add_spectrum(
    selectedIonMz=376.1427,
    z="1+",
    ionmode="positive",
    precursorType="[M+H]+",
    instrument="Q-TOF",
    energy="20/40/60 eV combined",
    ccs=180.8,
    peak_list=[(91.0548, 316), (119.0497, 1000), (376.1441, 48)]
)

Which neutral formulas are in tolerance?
C19H22ClN3O3 (+1.2 ppm), C9H19F6N5O4 (+3.5 ppm), C25H17N3O (-4.6 ppm), C23H22NO2P (-9.0 ppm), C16H23ClF5NO (-9.1 ppm); 98 CHNOPSFCl formulas within 10 ppm
Composition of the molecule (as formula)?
C19H22ClN3O3
Major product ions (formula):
119.0497 C8H7O+, 91.0548 C7H7+
From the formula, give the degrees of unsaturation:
10
Functional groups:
amide, benzene ring, piperidine, aryl chloride
Top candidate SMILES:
Cc1ccccc1C(=O)NC1CCN(C(=O)Cc2c(C)noc2Cl)CC1
Which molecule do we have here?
N-{1-[2-(5-chloro-3-methyl-1,2-oxazol-4-yl)acetyl]piperidin-4-yl}-2-methylbenzamide
